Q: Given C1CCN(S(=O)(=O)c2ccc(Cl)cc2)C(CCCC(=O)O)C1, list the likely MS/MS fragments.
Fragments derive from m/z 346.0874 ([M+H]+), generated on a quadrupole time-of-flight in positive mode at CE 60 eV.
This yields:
111.0008 0.49; 112.0350 0.38; 116.0480 0.41; 135.0547 0.32; 135.0660 1.00; 141.9942 0.05; 148.0759 0.46; 154.0986 0.33; 157.0256 0.07
CCS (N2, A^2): 183.2
